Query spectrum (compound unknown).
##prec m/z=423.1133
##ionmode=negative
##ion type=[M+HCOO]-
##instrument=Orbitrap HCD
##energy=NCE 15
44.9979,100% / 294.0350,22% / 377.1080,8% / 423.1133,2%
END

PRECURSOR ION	C18H17F6N2O3-
NEUTRAL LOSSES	CH2O2 (formic acid from the adduct) to 377.1080
FORMULA	C17H16F6N2O
CLASS	Quinolines and derivatives / 4-quinolinemethanols
SMILES	c12cccc(C(F)(F)F)c1nc(C(F)(F)F)cc2C(O)C1CCCCN1
NAME	mefloquine
